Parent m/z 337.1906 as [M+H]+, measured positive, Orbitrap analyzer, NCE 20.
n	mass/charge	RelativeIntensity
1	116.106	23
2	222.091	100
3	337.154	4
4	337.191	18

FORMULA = C21H24N2O2
GROUPS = amide; ketone; benzene ring
SMILES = CC12CCC(C(=O)Nc3ccccc3-n3cccc3)(CC1=O)C2(C)C
